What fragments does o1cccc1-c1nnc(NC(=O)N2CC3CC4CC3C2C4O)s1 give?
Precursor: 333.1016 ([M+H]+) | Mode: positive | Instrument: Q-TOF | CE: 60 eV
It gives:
s above 30% of base peak: 77.0399,91.0555,93.0711,105.0712,194.0027
m 5-30%: 79.0554,93.0218,94.0297,95.0867,96.0452,98.0070,103.0551,107.0248,140.1078,166.0079,166.0870
Ion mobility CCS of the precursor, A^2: 175.3
